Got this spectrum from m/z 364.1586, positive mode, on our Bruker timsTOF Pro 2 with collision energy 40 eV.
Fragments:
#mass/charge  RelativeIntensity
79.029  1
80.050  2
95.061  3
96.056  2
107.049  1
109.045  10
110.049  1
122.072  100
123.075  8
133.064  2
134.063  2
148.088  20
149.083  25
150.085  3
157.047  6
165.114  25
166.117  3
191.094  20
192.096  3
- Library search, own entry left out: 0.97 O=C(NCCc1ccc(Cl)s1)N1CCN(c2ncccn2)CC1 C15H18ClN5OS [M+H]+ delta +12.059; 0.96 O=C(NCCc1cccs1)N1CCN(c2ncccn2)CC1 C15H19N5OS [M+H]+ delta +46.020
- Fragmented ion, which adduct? [M+H]+
- Formula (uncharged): C17H19F2N5O2
- Annotated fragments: 157.047 C8H7F2O+
- Which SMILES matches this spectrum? c1(N2CCN(C(=O)NCc3ccccc3OC(F)F)CC2)ncccn1
